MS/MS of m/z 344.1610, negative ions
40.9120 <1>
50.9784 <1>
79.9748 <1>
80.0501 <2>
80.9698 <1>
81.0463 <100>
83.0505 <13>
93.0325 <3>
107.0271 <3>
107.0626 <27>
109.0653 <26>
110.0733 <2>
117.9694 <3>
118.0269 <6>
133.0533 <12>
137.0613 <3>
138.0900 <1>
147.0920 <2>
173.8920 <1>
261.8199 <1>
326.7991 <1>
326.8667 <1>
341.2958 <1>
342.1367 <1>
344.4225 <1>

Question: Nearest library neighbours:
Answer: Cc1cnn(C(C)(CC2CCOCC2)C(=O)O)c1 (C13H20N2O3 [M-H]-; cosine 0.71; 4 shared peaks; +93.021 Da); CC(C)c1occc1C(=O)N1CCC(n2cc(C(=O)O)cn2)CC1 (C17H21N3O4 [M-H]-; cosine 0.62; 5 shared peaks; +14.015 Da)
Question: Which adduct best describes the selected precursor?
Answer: [M-H]-
Question: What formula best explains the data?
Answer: C18H23N3O4
Question: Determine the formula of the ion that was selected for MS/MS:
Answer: C18H22N3O4-
Question: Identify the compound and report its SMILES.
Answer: Cc1c(C(=O)O)cnn1C1CCN(C(=O)c2occc2C(C)C)CC1
Question: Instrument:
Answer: Bruker timsTOF Pro 2
Question: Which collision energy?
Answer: 60 eV
Question: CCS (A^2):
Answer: 201.0
